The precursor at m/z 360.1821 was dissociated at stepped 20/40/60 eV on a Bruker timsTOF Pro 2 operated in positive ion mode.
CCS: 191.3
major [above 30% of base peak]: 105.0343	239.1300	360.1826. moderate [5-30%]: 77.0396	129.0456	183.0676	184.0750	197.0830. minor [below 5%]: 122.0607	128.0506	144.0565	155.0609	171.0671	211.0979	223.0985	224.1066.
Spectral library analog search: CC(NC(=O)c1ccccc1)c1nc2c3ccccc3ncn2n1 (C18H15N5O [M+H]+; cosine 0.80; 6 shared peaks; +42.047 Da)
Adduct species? [M+H]+
Exact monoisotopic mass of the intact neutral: 359.1746
Proposed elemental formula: C21H21N5O
Degree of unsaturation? 14
Q: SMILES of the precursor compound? c1ccc2c(c1)ncn1nc(C(CC(C)C)NC(=O)c3ccccc3)nc21
Give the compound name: N-(3-methyl-1-{[1,2,4]triazolo[1,5-c]quinazolin-2-yl}butyl)benzamide
